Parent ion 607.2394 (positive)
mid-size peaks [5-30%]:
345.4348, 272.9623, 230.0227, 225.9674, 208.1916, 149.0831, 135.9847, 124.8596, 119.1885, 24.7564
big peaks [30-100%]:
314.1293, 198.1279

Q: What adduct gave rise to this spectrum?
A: [2M+Na]+
Q: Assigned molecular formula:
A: C15H20N2O2S
Q: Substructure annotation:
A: sulfone, benzene ring, pyrazole
Q: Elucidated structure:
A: c1cc(C)c(C)cc1S(=O)(=O)CCc1cnn(CC)c1
Q: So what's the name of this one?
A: 4-[2-(3,4-dimethylbenzenesulfonyl)ethyl]-1-ethyl-1H-pyrazole
Q: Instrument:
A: Bruker timsTOF Pro 2
Q: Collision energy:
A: 60 eV
Q: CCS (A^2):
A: 242.9
